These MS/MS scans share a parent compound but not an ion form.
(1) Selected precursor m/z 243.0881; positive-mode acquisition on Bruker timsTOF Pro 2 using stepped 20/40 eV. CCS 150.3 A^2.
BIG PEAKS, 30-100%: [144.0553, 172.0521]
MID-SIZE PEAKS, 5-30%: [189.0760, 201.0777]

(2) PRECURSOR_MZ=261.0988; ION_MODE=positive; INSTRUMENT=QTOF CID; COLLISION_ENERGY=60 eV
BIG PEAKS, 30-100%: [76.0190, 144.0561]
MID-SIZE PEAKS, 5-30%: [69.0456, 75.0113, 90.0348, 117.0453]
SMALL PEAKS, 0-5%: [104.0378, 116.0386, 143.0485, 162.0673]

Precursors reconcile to 260.0914 from 243.0881 as [M+H-H2O]+; 260.0915 from 261.0988 as [M+H]+.
Which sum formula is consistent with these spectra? C12H12N4O3. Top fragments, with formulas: from the [M+H]+ precursor, 144.0561 C8H6N3+; 117.0453 C7H5N2+; 76.0190 C5H2N+; 75.0113 C5HN+; 69.0456 C3H5N2+. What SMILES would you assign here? O=C(O)CCNC(=O)c1cc(-n2cccn2)ccn1.
